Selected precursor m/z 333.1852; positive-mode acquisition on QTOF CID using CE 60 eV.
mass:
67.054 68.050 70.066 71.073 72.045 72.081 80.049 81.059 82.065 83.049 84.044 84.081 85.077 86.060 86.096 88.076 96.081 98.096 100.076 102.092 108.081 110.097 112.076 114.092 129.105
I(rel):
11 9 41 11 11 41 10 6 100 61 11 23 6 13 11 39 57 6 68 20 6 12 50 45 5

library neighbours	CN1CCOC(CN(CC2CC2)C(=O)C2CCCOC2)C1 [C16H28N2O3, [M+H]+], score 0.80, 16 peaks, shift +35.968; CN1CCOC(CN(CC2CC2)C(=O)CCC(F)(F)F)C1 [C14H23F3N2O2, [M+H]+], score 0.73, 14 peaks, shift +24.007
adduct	[M+H]+
neutral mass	332.1770
formula	C15H28N2O4S
fragments	100.076 C5H10NO+, 83.049 C5H7O+, 82.065 C5H8N+
groups	tertiary amine; sulfonamide; morpholine
smiles	CN1CCOC(CN(CC2CC2)S(=O)(=O)CC2CCOC2)C1
